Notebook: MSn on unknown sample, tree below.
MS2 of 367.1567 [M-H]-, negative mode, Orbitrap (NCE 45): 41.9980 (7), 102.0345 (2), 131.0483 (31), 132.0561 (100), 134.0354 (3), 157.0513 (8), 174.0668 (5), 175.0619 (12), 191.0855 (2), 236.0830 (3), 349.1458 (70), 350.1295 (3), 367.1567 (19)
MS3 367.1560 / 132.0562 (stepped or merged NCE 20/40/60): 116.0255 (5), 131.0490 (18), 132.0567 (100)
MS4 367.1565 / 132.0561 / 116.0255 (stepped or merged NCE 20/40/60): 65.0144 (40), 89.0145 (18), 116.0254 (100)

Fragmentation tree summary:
C23H19N4O-, minus C16H13NO gives C7H6N3-, minus CH4 gives C6H2N3-
Predicted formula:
C23H20N4O
What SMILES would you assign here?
n1ccc(C(=O)N2CCc3ccccc3C2c2ccccc2)c2[nH]c(C)nc12
